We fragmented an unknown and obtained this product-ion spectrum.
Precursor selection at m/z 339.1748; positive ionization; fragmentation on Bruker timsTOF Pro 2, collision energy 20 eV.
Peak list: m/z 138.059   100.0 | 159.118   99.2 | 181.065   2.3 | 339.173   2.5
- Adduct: [M+H]+
- Determine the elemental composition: C17H26N2O3S
- Best-matching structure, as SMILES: CCS(=O)(=O)CCNC(=O)NC(C)c1ccc2c(c1)CCCC2
